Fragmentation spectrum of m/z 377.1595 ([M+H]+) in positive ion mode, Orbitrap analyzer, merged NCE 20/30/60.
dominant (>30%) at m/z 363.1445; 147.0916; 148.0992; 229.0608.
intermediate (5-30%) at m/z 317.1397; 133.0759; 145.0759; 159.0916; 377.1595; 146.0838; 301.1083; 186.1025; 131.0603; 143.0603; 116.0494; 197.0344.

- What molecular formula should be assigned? C21H20N4O3
- SMILES: c1(C(=O)OC)cc(C(=O)N2CCN(C)c3ccccc32)n(-c2ccccc2)n1
